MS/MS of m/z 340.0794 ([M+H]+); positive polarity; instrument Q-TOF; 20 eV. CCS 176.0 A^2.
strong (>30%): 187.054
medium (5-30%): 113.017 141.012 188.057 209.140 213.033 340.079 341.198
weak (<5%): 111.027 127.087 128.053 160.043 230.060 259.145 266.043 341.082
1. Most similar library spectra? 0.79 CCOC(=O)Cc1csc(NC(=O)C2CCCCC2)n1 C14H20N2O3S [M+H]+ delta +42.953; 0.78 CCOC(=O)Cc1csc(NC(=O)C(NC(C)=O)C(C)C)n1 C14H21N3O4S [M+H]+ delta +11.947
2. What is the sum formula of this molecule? C14H17N3O3S2
3. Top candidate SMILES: CCOC(=O)Cc1csc(NC(=O)NCCc2cccs2)n1
4. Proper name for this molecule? ethyl 2-[2-({[2-(thiophen-2-yl)ethyl]carbamoyl}amino)-1,3-thiazol-4-yl]acetate
